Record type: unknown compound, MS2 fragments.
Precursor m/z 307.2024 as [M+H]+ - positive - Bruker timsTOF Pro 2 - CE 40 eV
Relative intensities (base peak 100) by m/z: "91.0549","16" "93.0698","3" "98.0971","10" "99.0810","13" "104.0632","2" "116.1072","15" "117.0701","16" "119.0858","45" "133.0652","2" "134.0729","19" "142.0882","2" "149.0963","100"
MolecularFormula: C17H26N2O3
Identify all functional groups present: alcohol; methoxy; urea; benzene ring; pyrrolidine
Write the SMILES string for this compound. COc1ccc(C)cc1C(C)NC(=O)N1CCCC1(C)CO
